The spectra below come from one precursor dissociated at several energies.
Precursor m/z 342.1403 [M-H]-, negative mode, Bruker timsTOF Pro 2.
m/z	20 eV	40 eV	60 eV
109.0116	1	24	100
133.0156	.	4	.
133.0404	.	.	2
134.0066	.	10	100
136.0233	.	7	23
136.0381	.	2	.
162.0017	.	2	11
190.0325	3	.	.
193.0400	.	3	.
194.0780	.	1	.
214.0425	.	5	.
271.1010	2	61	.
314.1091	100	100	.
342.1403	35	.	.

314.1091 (C15H16N5OS-) is most intense at low collision energy but is overtaken by 134.0066 (C7H4NS-) at high collision energy.
Identify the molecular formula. C17H21N5OS. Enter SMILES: CN(Cc1nnc2n1CCC2)C(=O)NC1CCSc2ccccc21.
